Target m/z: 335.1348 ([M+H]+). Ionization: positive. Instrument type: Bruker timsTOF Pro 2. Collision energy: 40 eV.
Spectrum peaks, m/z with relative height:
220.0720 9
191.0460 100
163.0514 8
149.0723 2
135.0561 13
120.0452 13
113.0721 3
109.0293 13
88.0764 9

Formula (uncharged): C15H18N4O5. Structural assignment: COCCN1CN(C(=O)Nc2cc(-c3ccoc3C)on2)CC1=O.
